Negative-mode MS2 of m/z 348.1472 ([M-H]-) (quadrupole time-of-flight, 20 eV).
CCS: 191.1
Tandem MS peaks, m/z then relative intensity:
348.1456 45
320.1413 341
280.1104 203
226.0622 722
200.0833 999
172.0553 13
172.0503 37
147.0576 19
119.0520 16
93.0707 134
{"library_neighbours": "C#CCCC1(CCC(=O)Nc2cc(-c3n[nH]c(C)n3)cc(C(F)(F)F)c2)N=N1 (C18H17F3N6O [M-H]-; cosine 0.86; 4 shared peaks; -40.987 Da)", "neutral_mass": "349.1539", "formula": "C19H19N5O2", "smiles": "C#CCCC1(CCC(=O)Nc2ccc3nc4n(c(=O)c3c2)CCC4)N=N1"}
